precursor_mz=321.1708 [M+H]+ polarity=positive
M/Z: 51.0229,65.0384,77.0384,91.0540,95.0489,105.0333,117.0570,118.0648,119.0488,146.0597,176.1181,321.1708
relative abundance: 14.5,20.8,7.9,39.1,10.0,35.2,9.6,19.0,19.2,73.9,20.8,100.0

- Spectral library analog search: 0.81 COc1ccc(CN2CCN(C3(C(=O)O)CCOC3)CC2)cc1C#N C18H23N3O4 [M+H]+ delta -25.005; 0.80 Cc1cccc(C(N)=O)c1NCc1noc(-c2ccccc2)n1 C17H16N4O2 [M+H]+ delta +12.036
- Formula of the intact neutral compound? C19H20N4O
- Determine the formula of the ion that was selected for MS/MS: C19H21N4O+
- Can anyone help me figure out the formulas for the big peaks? 176.1181 C10H14N3+, 146.0597 C9H8NO+, 91.0540 C7H7+
- Identify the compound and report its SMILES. c1cc(C(=O)N2Cc3ccccc3C2)nn2cc(C(C)(C)C)nc12
- Instrument: Orbitrap ID-X, MSn scans merged into one pseudo-MS2
- Which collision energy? stepped or merged NCE 20/40/45/60
